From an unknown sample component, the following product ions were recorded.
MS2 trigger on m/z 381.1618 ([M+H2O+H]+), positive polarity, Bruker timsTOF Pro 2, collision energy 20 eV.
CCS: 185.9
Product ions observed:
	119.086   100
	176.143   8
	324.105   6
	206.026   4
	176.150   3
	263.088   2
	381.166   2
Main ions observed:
119.086 C9H11+
Label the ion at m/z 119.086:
C9H11+
State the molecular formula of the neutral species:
C22H19FN2O2
What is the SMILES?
O=C(NC1CC1c1cccc(F)c1)c1cccn(Cc2ccccc2)c1=O
